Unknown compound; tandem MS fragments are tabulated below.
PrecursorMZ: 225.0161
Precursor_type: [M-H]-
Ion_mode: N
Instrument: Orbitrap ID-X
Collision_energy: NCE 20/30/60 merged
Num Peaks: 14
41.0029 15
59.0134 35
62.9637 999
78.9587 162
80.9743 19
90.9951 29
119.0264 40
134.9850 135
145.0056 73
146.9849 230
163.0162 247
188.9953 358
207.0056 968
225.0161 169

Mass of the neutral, [M-H]- basis: 225.0161 + 1.0073 = 226.0234 Da
Filtering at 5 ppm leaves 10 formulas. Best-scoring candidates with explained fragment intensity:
C9H10N2OS2 -0.3 ppm, 30%
C7H12FO3PS +2.2 ppm, 41%
C11H5F3O2 -3.5 ppm, 31%
C6H11O7P -3.8 ppm, 100%
C7H11ClO6 -4.6 ppm, 59%
C6H11O7P (-3.8 ppm, RDBE 2) gives the best fit to the product ions.
Fragment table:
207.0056 C6H8O6P-, loss of water (H2O)
188.9953 C6H6O5P-, loss of two waters (H4O2)
163.0162 C5H8O4P-, loss of CH2O3
146.9849 C4H4O4P-, loss of C2H6O3
134.9850 C3H4O4P-, loss of C3H6O3
78.9587 O3P-, loss of C6H10O4; metaphosphate
62.9637 O2P-, loss of C6H10O5
Candidate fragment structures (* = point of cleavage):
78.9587 *P(=O)(O)O
Classification: Organic acids and derivatives > Carboxylic acids and derivatives > Dicarboxylic acids and derivatives
Annotation: O=C(O)CCC(CP(=O)(O)O)C(=O)O, C6H11O7P
